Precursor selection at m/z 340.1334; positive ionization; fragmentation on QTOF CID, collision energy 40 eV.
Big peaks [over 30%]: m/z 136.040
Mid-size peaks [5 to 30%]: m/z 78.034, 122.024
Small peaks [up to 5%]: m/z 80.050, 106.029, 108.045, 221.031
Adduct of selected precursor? [M+H]+. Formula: C15H21N3O4S. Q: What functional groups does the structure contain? amide; methoxy; sulfonamide; pyridine. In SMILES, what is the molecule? COc1ncccc1C(=O)N1CC(S(=O)(=O)NC2CCCC2)C1.
